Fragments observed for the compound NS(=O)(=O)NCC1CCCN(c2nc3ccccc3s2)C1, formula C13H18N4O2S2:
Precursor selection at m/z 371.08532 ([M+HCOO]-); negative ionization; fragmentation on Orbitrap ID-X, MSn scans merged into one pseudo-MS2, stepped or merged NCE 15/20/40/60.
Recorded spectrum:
61.97042 12
63.96227 7
77.96536 24
78.97326 17
79.98100 21
82.06612 8
94.99199 41
148.01005 14
149.01778 10
217.08049 4
246.10699 29
325.07982 100
